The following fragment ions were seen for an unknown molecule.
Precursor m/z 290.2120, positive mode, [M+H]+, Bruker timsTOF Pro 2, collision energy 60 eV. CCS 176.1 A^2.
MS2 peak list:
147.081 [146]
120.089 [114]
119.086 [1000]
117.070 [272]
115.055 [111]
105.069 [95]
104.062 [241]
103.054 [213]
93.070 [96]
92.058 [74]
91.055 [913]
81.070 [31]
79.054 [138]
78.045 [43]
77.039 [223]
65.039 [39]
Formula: C18H27NO2
Smiles: Cc1cc(C)c(C(=O)NCCC2CCOC(C)C2)c(C)c1
